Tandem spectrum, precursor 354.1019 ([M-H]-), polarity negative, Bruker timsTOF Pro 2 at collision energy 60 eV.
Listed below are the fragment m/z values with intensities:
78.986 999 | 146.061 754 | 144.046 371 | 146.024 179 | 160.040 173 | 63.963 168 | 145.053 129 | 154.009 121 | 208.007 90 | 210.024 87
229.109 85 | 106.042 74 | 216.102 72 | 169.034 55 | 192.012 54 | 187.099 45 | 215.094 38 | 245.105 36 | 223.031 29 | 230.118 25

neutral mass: 355.1090
precursor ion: C16H20NO6S-
formula: C16H21NO6S
rdbe: 7
groups: carboxylic acid; amide; sulfone; benzene ring
smiles: Cc1ccc(S(C)(=O)=O)cc1C(=O)N(CC(=O)O)C1CCOCC1
